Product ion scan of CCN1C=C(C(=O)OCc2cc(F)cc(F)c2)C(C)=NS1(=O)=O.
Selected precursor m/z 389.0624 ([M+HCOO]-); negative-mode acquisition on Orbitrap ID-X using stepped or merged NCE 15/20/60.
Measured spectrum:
343.057 | 100; 44.998 | 30; 77.965 | 13; 113.020 | 10; 345.073 | 9; 201.033 | 4; 236.052 | 4; 63.962 | 3; 192.062 | 2
